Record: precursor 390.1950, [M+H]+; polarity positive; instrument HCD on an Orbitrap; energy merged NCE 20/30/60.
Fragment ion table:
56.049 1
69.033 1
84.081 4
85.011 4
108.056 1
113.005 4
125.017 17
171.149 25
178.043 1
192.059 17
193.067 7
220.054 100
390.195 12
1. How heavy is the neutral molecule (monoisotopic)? 389.1885
2. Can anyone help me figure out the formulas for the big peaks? 220.054 C10H10N3OS+, 193.067 C9H11N3S+, 192.059 C9H10N3S+, 171.149 C9H19N2O+, 125.017 C5H5N2S+
3. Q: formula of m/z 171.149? C9H19N2O+
4. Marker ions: 84.081 = tetrahydropyridinium (piperidine type)
5. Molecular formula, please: C19H27N5O2S
6. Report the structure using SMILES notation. C1CC(N2CCOCC2)CCN1C(=O)Cc1sc(-c2ccn(C)n2)nc1C
